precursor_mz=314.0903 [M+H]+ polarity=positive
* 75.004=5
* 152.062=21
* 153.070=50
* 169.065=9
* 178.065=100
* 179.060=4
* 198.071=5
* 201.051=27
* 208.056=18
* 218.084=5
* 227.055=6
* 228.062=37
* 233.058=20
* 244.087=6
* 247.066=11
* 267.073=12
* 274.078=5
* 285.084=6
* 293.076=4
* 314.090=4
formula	C17H10F3N3
smiles	FC(F)(F)c1cc(-c2ccc3ccccc3c2)nc2ccnn12
instrument	Orbitrap ID-X
collision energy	NCE 60
